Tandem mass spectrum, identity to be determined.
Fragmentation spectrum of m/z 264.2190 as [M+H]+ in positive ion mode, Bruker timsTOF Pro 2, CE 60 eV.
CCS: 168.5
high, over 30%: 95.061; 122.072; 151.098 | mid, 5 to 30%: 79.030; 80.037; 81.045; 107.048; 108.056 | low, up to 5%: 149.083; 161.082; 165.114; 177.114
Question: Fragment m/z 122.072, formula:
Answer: C6H8N3+
Question: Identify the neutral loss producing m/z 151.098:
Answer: C7H15N
Question: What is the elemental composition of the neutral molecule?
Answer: C14H25N5
Question: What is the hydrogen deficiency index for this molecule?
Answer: 5
Question: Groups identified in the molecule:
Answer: secondary amine, aniline nitrogen, piperidine, pyrimidine
Question: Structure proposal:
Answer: CC(C)NC1CCN(c2ccnc(N(C)C)n2)CC1
